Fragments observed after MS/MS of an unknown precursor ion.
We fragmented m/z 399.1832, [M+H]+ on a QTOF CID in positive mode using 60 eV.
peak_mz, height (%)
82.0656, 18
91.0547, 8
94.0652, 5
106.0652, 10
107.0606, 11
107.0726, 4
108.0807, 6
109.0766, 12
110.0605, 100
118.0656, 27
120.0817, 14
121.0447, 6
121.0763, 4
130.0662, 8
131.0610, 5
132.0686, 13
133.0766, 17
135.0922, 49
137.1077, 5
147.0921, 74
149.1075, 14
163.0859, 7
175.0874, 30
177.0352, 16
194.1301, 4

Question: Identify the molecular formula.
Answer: C21H23FN4O3
Question: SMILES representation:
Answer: Cc1ccc(F)c2oc(C(=O)NCC3CC(=O)N(C)C3c3cnn(C)c3C)cc12
